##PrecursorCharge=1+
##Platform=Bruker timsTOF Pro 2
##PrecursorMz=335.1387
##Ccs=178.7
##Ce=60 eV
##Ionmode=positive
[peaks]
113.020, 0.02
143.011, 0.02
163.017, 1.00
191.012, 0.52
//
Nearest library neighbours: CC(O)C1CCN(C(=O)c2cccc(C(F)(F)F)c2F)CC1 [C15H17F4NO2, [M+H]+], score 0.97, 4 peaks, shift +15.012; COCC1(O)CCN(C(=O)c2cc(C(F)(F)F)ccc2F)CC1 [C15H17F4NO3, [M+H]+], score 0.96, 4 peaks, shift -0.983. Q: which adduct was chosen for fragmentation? [M+H]+. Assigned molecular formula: C15H18F4N2O2. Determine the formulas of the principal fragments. 191.012 C8H3F4O+; 163.017 C7H3F4+. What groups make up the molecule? amide; alcohol; tertiary amine; benzene ring; piperazine; trifluoromethyl; aryl fluoride. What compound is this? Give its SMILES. CC(O)CN1CCN(C(=O)c2ccc(F)c(C(F)(F)F)c2)CC1.
